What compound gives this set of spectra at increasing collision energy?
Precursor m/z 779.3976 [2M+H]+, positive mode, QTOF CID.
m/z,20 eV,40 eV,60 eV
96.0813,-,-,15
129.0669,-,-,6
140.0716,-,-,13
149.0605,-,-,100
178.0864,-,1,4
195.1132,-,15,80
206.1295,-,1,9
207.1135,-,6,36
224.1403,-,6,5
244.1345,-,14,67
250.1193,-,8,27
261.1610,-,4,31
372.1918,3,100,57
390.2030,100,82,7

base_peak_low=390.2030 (C20H28N3O5+); base_peak_high=149.0605 (C9H9O2+)
1. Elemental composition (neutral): C20H27N3O5
2. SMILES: O=C1NCCC1C(=O)NCC1(O)CCN(C(=O)c2occ3c2CCCC3)CC1
